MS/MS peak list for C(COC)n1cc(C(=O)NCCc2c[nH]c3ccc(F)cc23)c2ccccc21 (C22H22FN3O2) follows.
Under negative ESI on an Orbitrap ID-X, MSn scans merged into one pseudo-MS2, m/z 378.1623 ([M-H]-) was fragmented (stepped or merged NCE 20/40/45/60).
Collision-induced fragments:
w, <5% at m/z 148.0559; 185.0705.
m, 5-30% at m/z 134.0404; 177.0823; 217.0965; 346.1338.
s, >30% at m/z 41.9980; 378.1598.
